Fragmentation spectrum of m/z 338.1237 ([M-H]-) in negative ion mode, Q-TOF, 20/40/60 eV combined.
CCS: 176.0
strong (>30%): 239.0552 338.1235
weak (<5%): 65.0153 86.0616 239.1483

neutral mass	339.1307
formula	C15H16F3N5O
fragments	239.0552 C10H6F3N4-
smiles	CN(C)C(=O)CCNc1cc(C(F)(F)F)nc(-c2cccnc2)n1
